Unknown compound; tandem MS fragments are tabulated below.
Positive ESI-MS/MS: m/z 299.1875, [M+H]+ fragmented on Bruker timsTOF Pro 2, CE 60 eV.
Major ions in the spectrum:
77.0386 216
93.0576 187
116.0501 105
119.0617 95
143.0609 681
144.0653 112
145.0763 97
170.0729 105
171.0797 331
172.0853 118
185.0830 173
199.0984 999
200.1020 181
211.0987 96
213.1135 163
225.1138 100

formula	C17H22N4O
smiles	OCC1CCCN(c2cc(Nc3ccccc3)ncn2)CC1
name	{1-[6-(phenylamino)pyrimidin-4-yl]azepan-4-yl}methanol
